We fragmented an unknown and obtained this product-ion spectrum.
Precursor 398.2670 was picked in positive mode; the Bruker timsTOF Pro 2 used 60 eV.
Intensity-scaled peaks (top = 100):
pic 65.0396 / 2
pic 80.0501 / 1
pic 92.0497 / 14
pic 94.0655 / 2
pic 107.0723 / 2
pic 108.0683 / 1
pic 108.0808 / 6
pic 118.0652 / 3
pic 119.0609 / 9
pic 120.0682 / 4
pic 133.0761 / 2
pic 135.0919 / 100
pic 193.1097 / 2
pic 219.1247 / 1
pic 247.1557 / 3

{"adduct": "[M+H]+", "formula": "C21H31N7O", "smiles": "CN(C)c1ccncc1CNC1CCCN(c2cc(N3CCOCC3)ncn2)C1"}
